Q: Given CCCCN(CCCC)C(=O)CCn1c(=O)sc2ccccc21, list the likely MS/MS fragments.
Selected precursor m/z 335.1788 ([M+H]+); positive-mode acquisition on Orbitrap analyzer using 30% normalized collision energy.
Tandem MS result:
intense [above 30% of base peak] | 164.016	206.027
moderate [5-30%] | 55.018	184.169
faint [below 5%] | 130.159	152.016
